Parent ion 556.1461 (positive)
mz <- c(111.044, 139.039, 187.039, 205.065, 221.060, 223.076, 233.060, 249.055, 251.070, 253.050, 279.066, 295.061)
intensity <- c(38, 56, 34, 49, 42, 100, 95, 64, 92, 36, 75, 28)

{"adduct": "[M+NH4]+", "formula": "C27H22O12", "fragments": "279.066 C17H11O4+; 251.070 C16H11O3+; 249.055 C16H9O3+; 233.060 C16H9O2+; 223.076 C15H11O2+; 221.060 C15H9O2+; 139.039 C7H7O3+; 111.044 C6H7O2+", "rdbe": "17", "class": "Phenylpropanoids and polyketides / 2-arylbenzofuran flavonoids", "smiles": "O=C(C=Cc1ccc(O)c2c1C(C(=O)O)C(c1ccc(O)c(O)c1)O2)OC(Cc1ccc(O)c(O)c1)C(=O)O", "name": "Lithospermic acid", "main_family": "Lamiaceae", "instrument": "Orbitrap ID-X", "collision_energy": "NCE 60"}
